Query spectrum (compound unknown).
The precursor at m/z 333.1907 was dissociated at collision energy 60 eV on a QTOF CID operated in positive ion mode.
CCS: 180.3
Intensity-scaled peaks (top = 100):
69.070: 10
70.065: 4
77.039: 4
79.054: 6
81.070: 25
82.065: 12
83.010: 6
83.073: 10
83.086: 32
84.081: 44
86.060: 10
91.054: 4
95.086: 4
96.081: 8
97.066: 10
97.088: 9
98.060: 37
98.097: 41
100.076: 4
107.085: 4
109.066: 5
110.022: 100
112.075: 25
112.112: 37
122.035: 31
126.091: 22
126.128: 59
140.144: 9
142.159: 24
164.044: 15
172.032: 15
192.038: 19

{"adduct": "[M+H]+", "formula": "C15H23F3N4O", "groups": "urea; pyrazole; trifluoromethyl", "name": "4-(propan-2-yl)-N-[1-(2,2,2-trifluoroethyl)-1H-pyrazol-4-yl]azepane-1-carboxamide", "smiles": "C1(C(C)C)CCCN(C(=O)Nc2cnn(CC(F)(F)F)c2)CC1"}
